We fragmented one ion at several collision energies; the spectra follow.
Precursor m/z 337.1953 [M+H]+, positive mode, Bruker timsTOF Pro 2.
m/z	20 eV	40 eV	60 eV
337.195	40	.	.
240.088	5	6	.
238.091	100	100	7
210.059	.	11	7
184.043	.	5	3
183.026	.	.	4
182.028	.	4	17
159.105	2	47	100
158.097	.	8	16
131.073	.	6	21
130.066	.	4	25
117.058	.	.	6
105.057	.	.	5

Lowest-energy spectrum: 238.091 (C12H16NO2S+) on top. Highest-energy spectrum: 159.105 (C11H13N+) on top.
Q: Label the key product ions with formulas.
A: 238.091 C12H16NO2S+; 210.059 C10H12NO2S+; 182.028 C8H8NO2S+; 159.105 C11H13N+; 158.097 C11H12N+; 131.073 C9H9N+; 130.066 C9H8N+
Q: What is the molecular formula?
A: C18H28N2O2S
Q: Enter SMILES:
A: CS(=O)(=O)c1ccc(N2CCCC(N3CCCCCC3)C2)cc1
Q: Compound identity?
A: 1-[1-(4-methanesulfonylphenyl)piperidin-3-yl]azepane
